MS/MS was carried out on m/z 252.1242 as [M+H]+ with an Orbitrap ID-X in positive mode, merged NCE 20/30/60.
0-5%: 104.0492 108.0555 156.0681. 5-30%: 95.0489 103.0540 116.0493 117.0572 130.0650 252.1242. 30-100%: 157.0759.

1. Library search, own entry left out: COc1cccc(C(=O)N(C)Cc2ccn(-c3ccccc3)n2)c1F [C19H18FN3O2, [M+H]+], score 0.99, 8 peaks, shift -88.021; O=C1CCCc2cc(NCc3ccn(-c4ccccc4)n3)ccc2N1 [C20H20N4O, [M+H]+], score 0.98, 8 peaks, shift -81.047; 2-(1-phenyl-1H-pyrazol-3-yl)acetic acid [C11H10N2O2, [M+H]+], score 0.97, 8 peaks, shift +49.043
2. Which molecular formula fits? C14H13N5
3. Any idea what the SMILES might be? c1ccc(-n2ccc(CNc3cnccn3)n2)cc1
